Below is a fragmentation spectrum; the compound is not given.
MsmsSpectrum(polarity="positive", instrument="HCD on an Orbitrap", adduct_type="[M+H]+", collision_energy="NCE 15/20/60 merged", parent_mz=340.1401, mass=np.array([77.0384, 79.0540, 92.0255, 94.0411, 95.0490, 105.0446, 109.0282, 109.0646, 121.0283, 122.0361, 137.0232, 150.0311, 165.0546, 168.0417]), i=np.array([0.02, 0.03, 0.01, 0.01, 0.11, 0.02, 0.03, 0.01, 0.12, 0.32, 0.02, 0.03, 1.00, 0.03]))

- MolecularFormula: C17H17N5O3
- Give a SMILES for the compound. COc1cccc(C(=O)Nc2ccc(C)c(-n3cnnn3)c2)c1OC
